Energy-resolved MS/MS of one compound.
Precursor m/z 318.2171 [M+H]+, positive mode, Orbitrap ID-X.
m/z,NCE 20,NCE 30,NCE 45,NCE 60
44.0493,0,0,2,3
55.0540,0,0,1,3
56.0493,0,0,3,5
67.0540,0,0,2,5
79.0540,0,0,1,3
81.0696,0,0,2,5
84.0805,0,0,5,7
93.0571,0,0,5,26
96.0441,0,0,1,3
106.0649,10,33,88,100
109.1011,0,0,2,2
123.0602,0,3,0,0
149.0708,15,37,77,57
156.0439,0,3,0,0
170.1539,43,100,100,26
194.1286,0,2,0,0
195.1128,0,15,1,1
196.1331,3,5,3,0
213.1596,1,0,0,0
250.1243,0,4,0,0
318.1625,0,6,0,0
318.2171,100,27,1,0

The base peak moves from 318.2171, C18H28N3O2+, at the lowest energy to 106.0649, C7H8N+, at the highest.
Question: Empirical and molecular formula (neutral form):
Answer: C18H27N3O2
Question: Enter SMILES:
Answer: O=C(NCCc1cccnc1)N1CCC(C2CCOCC2)CC1
